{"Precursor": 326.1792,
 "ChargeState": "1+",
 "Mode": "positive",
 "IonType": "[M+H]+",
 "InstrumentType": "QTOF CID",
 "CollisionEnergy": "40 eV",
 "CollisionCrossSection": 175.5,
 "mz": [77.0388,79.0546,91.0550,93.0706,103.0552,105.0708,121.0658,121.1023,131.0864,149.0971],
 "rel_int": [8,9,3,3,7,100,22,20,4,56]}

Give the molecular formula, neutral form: C17H27NO3S
What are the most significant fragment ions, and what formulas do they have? 149.0971 C10H13O+; 121.0658 C8H9O+; 105.0708 C8H9+
Key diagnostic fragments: 91.0550 = benzyl/tropylium, 77.0388 = phenyl
Connectivity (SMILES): CCOc1cc(C)ccc1CNC1CCCCC1S(C)(=O)=O
Compound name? N-[(2-ethoxy-4-methylphenyl)methyl]-2-methanesulfonylcyclohexan-1-amine
